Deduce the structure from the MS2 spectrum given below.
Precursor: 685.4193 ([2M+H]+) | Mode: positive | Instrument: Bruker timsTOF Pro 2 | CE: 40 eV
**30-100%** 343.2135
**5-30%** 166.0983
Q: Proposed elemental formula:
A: C19H26N4O2
Q: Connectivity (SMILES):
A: CCn1nc(C)c(NC(=O)N2Cc3ccccc3OC(C)(C)C2)c1C
